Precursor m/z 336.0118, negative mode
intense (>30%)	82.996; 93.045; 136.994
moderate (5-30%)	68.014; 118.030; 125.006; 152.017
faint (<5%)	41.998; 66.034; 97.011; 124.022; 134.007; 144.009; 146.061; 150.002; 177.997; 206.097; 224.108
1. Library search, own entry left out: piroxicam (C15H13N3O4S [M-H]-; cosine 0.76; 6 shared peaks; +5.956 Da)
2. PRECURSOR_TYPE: [M-H]-
3. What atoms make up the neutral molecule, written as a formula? C13H11N3O4S2
4. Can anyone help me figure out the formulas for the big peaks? 136.994 C6H3NOS-, 93.045 C5H5N2-, 82.996 C4H3S-
5. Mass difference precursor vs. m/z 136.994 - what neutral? C7H7N2O3S
6. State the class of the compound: Organic acids and derivatives > Carboxylic acids and derivatives > Amino acids, peptides, and analogues
7. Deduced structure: n1ccccc1NC(=O)C1=C(O)c2sccc2S(=O)(=O)N1C
8. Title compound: tenoxicam
9. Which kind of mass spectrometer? Orbitrap ID-X
10. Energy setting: NCE 60%
